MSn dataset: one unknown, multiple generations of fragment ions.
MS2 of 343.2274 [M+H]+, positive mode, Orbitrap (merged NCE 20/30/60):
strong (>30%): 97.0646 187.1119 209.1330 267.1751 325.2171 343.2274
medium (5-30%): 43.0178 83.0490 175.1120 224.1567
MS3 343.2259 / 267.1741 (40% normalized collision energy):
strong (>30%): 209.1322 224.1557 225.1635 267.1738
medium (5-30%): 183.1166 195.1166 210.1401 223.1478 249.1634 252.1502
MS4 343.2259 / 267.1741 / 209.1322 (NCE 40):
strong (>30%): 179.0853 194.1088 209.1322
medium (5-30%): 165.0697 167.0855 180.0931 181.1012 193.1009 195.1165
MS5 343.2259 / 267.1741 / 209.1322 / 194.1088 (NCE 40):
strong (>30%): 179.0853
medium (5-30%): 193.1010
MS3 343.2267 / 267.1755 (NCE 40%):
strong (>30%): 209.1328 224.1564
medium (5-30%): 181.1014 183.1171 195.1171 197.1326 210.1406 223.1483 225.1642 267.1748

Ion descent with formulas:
C22H31O3+, minus C3H8O2 gives C19H23O+, minus C3H6O gives C16H17+, minus CH3 gives C15H14+
- Formula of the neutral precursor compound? C22H30O3
- Structure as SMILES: CC(=O)C1(O)CCC2C3C=C(C)C4=CC(=O)CCC4(C)C3CCC21C
- Compound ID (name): megestrol
